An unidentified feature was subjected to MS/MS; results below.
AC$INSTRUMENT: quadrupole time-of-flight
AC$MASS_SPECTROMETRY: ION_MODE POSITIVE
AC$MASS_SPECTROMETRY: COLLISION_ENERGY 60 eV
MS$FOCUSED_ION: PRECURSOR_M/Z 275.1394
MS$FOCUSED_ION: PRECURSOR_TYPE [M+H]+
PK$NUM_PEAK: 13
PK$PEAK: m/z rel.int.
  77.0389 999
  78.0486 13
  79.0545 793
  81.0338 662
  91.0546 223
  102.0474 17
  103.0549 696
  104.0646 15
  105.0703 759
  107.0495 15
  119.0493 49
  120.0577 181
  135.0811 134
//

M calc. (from [M+H]+): 275.1394 - 1.0073 = 274.1321 Da
With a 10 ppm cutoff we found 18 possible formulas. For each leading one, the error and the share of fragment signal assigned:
C15H18N2O3 +1.4 ppm, 99%
C9H19N6O2P +5.2 ppm, 99%
C8H15FN8O2 +7.0 ppm, 100%
Tie-break: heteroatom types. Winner C15H18N2O3 (+1.4 ppm, RDBE 8); runner-up C8H15FN8O2 needs more element kinds.
Breaking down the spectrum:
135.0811 C9H11O+, loss of C6H8N2O2
120.0577 C8H8O+, loss of C7H11N2O2
119.0493 C8H7O+, loss of C7H12N2O2
105.0703 C8H9+, loss of C7H10N2O3
103.0549 C8H7+, loss of C7H12N2O3
91.0546 C7H7+, loss of C8H12N2O3; benzyl/tropylium
81.0338 C5H5O+, loss of C10H14N2O2
79.0545 C6H7+, loss of C9H12N2O3
77.0389 C6H5+, loss of C9H14N2O3; phenyl
Everything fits c1coc(CNC(=O)NCCc2ccccc2OC)c1, a C15H18N2O3 molecule.
